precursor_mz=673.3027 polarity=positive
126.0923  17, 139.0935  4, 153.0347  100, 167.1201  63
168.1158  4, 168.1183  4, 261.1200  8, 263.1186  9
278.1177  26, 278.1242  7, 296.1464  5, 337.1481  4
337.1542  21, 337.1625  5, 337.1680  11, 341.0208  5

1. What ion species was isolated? [2M+H]+
2. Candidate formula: C17H21FN2O4
3. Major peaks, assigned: 263.1186 C14H16FN2O2+, 153.0347 C8H6FO2+, 126.0923 C7H12NO+
4. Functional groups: amide; alcohol; benzene ring; pyrrolidine; aryl fluoride
5. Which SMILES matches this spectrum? CNC(=O)C12CCOCC1CN(C(=O)c1ccc(CO)c(F)c1)C2
6. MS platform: Bruker timsTOF Pro 2
7. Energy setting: 60 eV
8. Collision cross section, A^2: 252.1
